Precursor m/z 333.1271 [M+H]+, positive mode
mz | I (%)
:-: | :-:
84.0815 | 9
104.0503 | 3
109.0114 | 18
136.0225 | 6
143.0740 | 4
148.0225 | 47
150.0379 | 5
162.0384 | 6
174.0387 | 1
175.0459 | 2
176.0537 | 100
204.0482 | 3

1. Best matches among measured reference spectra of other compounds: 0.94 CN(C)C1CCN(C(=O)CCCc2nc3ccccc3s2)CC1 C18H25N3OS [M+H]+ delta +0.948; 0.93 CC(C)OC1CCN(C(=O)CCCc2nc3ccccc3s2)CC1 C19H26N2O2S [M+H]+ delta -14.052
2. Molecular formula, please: C17H20N2O3S
3. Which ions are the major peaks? 176.0537 C10H10NS+; 162.0384 C9H8NS+; 148.0225 C8H6NS+; 136.0225 C7H6NS+; 84.0815 C5H10N+
4. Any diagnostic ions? 84.0815 = tetrahydropyridinium (piperidine type)
5. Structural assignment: O=C(O)C1CCCCN1C(=O)CCCc1nc2ccccc2s1
6. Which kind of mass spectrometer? Bruker timsTOF Pro 2
7. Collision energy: 60 eV
8. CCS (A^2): 175.6
